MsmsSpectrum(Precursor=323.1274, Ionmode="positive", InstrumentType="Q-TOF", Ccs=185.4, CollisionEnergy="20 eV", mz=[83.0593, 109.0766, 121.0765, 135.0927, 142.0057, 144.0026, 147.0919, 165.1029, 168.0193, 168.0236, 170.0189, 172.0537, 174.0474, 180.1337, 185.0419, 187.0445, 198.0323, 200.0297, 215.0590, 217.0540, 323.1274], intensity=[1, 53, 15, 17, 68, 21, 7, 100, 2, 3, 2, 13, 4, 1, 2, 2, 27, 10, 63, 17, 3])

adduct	[M+H]+
formula	C15H19ClN4O2
groups	amide, pyrazole, aryl chloride
smiles	Cn1cc(C2CC(NC(=O)c3cc(Cl)cn3C)CCO2)cn1
